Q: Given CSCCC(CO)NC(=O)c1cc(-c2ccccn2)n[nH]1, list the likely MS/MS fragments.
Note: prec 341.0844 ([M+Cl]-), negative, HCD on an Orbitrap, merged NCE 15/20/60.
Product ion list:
(41.998, 8%);(46.995, 5%);(144.055, 42%);(305.106, 100%)
